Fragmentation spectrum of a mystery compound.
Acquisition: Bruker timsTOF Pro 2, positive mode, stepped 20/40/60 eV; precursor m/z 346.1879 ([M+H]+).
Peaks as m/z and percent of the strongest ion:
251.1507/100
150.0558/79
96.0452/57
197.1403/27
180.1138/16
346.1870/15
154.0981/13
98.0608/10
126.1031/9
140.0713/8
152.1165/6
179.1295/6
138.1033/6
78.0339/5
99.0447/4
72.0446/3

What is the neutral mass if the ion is [M+H]+? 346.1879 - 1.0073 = 345.1806 Da.
Neutral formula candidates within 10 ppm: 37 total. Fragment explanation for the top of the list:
C17H23N5O3 +1.5 ppm, 100%
C14H24FN5O4 -1.8 ppm, 100%
C15H28N3O4P -3.2 ppm, 100%
Result: C17H23N5O3 (+1.5 ppm, RDBE 9). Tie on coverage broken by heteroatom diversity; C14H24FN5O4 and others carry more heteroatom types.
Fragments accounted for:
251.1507 C12H19N4O2+, loss of C5H5NO
197.1403 C9H17N4O+, loss of C8H7NO2
180.1138 C9H14N3O+, loss of C8H10N2O2
154.0981 C7H12N3O+, loss of C10H12N2O2
150.0558 C8H8NO2+, loss of C9H16N4O
140.0713 C7H10NO2+, loss of C10H14N4O
126.1031 C6H12N3+, loss of C11H12N2O3
98.0608 C5H8NO+, loss of C12H16N4O2
96.0452 C5H6NO+, loss of C12H18N4O2
Annotation: CC(C)c1n[nH]c(C2CN(C(=O)CCn3ccccc3=O)CCO2)n1, C17H23N5O3
